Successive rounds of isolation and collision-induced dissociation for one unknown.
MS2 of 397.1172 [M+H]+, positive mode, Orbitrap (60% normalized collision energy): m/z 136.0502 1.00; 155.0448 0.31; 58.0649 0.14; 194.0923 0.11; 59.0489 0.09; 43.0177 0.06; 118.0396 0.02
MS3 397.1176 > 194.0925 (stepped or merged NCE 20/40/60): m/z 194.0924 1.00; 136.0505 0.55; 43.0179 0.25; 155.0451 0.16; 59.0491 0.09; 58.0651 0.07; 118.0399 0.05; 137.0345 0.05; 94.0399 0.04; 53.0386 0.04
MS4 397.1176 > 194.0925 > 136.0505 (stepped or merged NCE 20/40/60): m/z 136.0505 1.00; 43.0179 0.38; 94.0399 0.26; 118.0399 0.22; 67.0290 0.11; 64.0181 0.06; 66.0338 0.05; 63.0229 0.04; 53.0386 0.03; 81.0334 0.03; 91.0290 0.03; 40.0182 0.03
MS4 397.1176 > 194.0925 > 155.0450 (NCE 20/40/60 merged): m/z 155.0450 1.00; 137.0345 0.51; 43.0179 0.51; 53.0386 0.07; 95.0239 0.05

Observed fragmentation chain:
C19H18ClN6O2+ -(C10H6ClN3)-> C9H12N3O2+ -(C3H6O)-> C6H6N3O+
{"formula": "C19H17ClN6O2", "smiles": "CC(=O)c1cc(C(=O)NC(C)Cn2ccc(-c3ccc(C#N)c(Cl)c3)n2)[nH]n1"}
